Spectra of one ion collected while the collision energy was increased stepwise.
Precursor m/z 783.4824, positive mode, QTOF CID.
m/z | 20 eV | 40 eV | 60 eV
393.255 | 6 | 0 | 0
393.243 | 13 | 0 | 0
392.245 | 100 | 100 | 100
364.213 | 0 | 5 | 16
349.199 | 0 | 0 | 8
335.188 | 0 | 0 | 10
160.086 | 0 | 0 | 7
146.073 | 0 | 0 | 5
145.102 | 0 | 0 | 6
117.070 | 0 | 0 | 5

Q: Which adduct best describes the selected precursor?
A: [2M+H]+
Q: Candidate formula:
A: C23H29N5O
Q: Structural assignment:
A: C1(c2ccnc(N)n2)CN(C)CC12CN(C(=O)C1(c3ccccc3C)CCC1)C2
